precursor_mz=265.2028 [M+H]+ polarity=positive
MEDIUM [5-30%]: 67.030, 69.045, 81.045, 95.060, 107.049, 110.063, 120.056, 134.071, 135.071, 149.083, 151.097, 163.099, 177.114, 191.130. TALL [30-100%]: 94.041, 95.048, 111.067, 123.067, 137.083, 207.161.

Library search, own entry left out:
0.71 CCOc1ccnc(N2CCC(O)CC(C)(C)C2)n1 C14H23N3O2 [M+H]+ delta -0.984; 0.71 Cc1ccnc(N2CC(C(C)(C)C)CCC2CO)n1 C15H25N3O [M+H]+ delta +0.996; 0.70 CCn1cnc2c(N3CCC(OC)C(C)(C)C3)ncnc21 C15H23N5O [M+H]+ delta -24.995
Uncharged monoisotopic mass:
264.1950
Which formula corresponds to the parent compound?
C14H24N4O
Assign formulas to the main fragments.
177.114 C9H13N4+, 163.099 C8H11N4+, 149.083 C7H9N4+, 137.083 C6H9N4+, 134.071 C7H8N3+, 123.067 C5H7N4+, 120.056 C6H6N3+, 94.041 C4H4N3+
What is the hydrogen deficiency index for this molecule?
5
Any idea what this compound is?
2-{[4-(3,3-dimethylpiperidin-1-yl)pyrimidin-2-yl]amino}propan-1-ol
Top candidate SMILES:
CC(CO)Nc1nccc(N2CCCC(C)(C)C2)n1
Instrument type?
Bruker timsTOF Pro 2
Collision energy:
60 eV
CCS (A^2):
166.5
